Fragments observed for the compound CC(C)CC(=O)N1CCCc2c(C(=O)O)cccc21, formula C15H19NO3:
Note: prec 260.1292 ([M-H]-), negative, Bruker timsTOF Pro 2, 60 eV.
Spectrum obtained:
>30%: m/z 130.0654 [C9H8N-] 128.0513 [C9H6N-] 116.0504 [C8H6N-] 115.0560 [C9H7-] 103.0550 [C8H7-] 77.0383 [C6H5-]
5-30%: m/z 158.0610 [C10H8NO-] 132.0814 [C9H10N-] 90.0345 [C6H4N-] 89.0385 [C7H5-]
<5%: m/z 140.0484 83.0494 [C5H7O-]
